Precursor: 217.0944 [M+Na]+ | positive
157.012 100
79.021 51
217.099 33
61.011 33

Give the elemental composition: C10H14N2O2. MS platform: Orbitrap ID-X. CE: 30% (normalized).
